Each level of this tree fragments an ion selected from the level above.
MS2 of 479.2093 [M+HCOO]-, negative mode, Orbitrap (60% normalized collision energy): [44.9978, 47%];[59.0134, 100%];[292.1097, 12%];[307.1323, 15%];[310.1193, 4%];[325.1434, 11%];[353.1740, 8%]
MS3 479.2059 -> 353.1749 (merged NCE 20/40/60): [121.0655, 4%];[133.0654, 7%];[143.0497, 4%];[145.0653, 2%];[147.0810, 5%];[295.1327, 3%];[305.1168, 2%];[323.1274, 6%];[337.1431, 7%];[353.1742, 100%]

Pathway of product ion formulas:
C25H32FO8- -(C3H7FO4)-> C22H25O4-
FORMULA	C24H31FO6
CLASS	Pregnane steroids
SMILES	CC(=O)OCC(=O)C1(O)C(C)CC2C3CCC4=CC(=O)C=CC4(C)C3(F)C(O)CC21C
NAME	Dexamethasone acetate
